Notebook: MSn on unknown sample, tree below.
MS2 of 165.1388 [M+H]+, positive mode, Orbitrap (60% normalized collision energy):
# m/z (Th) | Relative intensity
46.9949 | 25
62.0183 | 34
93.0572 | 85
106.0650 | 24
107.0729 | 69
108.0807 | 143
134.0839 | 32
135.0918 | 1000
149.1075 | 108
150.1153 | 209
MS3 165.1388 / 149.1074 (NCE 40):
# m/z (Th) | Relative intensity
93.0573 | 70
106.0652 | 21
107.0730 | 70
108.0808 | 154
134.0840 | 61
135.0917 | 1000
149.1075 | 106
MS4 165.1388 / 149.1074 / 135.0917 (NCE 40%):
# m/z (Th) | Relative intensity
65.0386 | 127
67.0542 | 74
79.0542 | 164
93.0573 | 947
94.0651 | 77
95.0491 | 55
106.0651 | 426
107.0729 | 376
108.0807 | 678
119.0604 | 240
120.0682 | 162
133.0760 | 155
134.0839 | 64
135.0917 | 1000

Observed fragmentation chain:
C10H17N2+, minus CH4 gives C9H13N2+, minus CH2 gives C8H11N2+
{"formula": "C10H16N2", "smiles": "CN(C)c1ccc(N(C)C)cc1"}
